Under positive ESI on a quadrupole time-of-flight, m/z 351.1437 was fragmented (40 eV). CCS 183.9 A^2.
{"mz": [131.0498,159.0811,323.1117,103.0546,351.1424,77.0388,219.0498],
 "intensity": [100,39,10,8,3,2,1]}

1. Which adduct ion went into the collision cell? [M+H]+
2. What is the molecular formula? C17H17F3N4O
3. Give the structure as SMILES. O=C(c1ccc(C2CCC2)cc1)N1CCn2c(nnc2C(F)(F)F)C1
